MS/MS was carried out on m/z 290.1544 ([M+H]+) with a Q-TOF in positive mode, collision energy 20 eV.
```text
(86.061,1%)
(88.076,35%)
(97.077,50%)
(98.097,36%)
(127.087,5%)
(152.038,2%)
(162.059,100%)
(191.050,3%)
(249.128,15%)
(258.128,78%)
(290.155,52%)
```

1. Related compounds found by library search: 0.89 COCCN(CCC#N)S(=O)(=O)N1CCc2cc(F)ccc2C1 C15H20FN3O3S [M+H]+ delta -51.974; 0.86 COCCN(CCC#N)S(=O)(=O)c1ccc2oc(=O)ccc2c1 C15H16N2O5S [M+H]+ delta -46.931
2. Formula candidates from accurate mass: C20H19NO (+1.6 ppm), C12H20F5NO (+2.1 ppm), C17H20FNO2 (-2.4 ppm), C12H23N3O3S (+3.8 ppm); 19 CHNOPSFCl formulas within 10 ppm
3. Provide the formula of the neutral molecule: C12H23N3O3S
4. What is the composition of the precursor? C12H24N3O3S+
5. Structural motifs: methoxy; nitrile; sulfonamide; piperidine
6. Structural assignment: COCCN(CCC#N)S(=O)(=O)N1CCCC(C)C1
